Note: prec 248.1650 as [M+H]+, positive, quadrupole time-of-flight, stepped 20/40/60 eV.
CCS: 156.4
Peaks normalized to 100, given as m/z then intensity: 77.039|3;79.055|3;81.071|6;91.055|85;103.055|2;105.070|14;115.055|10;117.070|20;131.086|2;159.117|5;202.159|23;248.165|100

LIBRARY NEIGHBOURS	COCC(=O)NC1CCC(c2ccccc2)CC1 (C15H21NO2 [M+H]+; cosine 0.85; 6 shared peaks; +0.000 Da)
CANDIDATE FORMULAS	C8H21N7S (-0.8 ppm), C15H21NO2 (+2.0 ppm), C12H22FNO3 (-2.6 ppm), C10H22ClN5 (+5.5 ppm); 5 CHNOPSFCl formulas within 10 ppm
FORMULA	C15H21NO2
GROUPS	carboxylic acid; tertiary amine; benzene ring; piperidine
SMILES	CC(C(=O)O)N1CCCC(C)(c2ccccc2)C1
NAME	2-(3-methyl-3-phenylpiperidin-1-yl)propanoic acid
